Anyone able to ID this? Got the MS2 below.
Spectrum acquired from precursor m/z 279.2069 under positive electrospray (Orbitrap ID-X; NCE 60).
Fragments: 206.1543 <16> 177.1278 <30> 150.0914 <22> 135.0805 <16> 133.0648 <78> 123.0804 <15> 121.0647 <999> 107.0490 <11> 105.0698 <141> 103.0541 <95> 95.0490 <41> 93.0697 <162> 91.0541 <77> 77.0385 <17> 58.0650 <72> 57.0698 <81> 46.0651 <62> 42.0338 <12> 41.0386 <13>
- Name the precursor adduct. [M+H]+
- Which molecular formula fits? C16H26N2O2
- Name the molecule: Evenamide
- Propose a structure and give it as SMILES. C(CC)COc1cccc(CCNCC(=O)N(C)C)c1
